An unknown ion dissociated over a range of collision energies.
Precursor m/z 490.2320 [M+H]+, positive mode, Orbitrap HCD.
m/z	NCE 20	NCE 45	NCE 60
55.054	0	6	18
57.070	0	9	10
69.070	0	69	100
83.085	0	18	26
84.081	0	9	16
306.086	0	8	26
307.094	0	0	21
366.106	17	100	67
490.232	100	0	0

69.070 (C5H9+) becomes the base peak at high energy, while 490.232 (C26H31F3N3O3+) holds that role at low energy.
1. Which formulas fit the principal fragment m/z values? 366.106 C17H15F3N3O3+, 306.086 C15H11F3N3O+, 83.085 C6H11+, 69.070 C5H9+, 55.054 C4H7+
2. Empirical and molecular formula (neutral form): C26H30F3N3O3
3. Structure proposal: CC1CC(n2c(Nc3ccc(OC(F)(F)F)cc3)nc3cc(CCC(=O)O)ccc32)CC(C)(C)C1
